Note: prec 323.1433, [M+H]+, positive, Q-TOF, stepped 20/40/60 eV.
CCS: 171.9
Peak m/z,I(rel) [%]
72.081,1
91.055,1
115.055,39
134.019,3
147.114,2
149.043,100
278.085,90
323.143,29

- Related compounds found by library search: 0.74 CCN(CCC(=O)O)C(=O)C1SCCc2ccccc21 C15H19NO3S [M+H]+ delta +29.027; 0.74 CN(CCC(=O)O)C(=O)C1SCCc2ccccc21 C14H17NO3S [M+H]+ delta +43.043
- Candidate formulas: C21H19FO2 (-2.7 ppm), C16H22N2O3S (+2.8 ppm), C14H24FO5P (+4.6 ppm), C13H20F2N2O5 (+6.2 ppm), C10H22ClF3N4O2 (-7.2 ppm); 45 CHNOPSFCl formulas within 10 ppm
- Provide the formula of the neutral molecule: C16H22N2O3S
- Which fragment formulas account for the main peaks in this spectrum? 278.085 C14H16NO3S+, 149.043 C9H9S+, 134.019 C8H6S+, 115.055 C9H7+
- Best-matching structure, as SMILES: C(CN(CC(=O)O)C(=O)C1SCCc2ccccc21)N(C)C
